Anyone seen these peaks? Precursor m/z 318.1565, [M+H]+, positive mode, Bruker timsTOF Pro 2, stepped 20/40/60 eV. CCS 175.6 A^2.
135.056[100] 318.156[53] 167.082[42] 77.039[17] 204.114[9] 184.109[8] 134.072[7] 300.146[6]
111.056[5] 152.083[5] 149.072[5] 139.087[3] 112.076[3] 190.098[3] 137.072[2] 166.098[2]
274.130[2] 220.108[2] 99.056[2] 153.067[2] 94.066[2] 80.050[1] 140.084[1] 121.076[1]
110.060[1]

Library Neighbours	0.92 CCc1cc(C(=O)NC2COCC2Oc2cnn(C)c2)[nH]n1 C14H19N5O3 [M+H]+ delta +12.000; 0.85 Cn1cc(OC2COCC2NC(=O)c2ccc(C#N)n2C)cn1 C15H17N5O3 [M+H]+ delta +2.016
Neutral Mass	317.1488
Candidate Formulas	C15H19N5O3 (+1.4 ppm), C12H20FN5O4 (-2.2 ppm), C12H25F2NO4S (+6.3 ppm), C8H24FN7OS2 (+7.7 ppm); 31 CHNOPSFCl formulas within 10 ppm
Formula	C15H19N5O3
Neutral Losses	H2O (water) to 300.146
Groups	amide; pyrazole
Smiles	Cn1cc(OC2COCC2NC(=O)c2cc(C3CC3)[nH]n2)cn1
